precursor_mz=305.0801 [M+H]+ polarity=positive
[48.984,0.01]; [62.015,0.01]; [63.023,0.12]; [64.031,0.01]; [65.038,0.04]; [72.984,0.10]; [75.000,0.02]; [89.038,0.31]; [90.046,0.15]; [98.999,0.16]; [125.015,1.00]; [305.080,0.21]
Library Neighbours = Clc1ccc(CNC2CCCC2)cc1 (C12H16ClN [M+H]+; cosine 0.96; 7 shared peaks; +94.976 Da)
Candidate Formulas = C14H13ClN4O2 (+0.4 ppm), C9H10F2N6O4 (-1.1 ppm), C11H22ClFO2S2 (-1.8 ppm), C14H12F4O3 (+1.9 ppm), C19H12O4 (-2.4 ppm); 32 CHNOPSFCl formulas within 5 ppm
Formula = C14H13ClN4O2
Fragments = 125.015 C7H6Cl+; 90.046 C7H6+; 89.038 C7H5+
Diagnostic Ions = 125.015 = chlorobenzyl
Class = Imidazopyrimidines
Smiles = O=c1c2c(ncn2Cc2ccccc2Cl)n(C)c(=O)n1C
Instrument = Orbitrap ID-X, MSn scans merged into one pseudo-MS2
Collision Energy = merged NCE 20/30/40/60
